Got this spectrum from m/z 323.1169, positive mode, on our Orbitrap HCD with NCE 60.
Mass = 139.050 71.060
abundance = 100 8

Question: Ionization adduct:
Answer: [M+H]+
Question: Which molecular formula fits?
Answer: C14H18N4O3S
Question: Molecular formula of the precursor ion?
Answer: C14H19N4O3S+
Question: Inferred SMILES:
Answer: n1c(OC)c(C(=O)NCC(=O)NCCc2cccs2)cn1C
